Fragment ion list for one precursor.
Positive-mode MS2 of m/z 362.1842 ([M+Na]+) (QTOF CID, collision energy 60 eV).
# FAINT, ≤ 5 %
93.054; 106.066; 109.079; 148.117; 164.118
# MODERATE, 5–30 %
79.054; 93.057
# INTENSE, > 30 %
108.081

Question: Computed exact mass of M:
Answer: 339.1947
Question: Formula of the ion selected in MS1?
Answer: C20H25N3NaO2+
Question: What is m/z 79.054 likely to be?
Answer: C6H7+
Question: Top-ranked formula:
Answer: C20H25N3O2
Question: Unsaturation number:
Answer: 10
Question: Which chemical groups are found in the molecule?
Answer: amide, lactam, benzene ring
Question: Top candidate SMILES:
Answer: Cc1ccc(CN2C(=O)CCC2C(=O)NCc2ccc(C)n2C)cc1
